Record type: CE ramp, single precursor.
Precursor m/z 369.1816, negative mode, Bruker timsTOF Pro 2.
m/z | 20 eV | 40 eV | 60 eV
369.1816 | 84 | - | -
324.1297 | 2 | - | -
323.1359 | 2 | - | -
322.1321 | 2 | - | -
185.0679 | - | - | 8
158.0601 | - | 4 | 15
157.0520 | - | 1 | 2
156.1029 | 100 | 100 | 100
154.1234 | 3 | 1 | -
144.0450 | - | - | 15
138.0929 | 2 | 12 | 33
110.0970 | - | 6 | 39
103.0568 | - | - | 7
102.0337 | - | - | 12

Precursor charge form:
[M-H]-
Major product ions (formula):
158.0601 C10H8NO-; 156.1029 C8H14NO2-; 144.0450 C9H6NO-; 138.0929 C8H12NO-; 110.0970 C7H12N-; 102.0337 C7H4N-
Neutral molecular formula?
C21H26N2O4
Inferred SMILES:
O=C(O)CCC1CCCCN1C(=O)CCCc1ncc(-c2ccccc2)o1
Chemical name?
3-{1-[4-(5-phenyl-1,3-oxazol-2-yl)butanoyl]piperidin-2-yl}propanoic acid
